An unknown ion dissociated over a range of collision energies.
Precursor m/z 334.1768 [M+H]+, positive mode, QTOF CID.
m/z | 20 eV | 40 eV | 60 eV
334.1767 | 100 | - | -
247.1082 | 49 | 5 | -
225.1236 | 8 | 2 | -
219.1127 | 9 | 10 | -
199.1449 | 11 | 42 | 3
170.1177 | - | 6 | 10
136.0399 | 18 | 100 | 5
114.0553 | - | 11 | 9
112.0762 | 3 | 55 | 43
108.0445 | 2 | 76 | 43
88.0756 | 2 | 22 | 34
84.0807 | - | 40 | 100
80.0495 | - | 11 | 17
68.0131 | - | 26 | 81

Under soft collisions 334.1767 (C17H24N3O4+) leads; under hard collisions 84.0807 (C5H10N+) leads.
Interpreted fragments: 247.1082 C13H15N2O3+, 199.1449 C10H19N2O2+, 136.0399 C7H6NO2+, 114.0553 C5H8NO2+, 112.0762 C6H10NO+, 108.0445 C6H6NO+, 88.0756 C4H10NO+, 84.0807 C5H10N+. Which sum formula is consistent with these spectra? C17H23N3O4. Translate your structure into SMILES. N1(C(=O)C2CCCN(C(=O)c3conc3C3CC3)C2)CCOCC1.
